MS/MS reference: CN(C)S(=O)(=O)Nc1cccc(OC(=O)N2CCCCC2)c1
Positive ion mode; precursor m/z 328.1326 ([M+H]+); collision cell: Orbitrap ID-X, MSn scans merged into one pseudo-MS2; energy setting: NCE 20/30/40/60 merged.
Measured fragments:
41.0386	40	C3H5+
46.0649	3	C2H8N+
56.0130	11	C2H2NO+
69.0696	72	C5H9+
84.0805	3	C5H10N+
112.0754	100	C6H10NO+
283.0756	5	C12H15N2O4S+
328.1332	16	C14H22N3O4S+
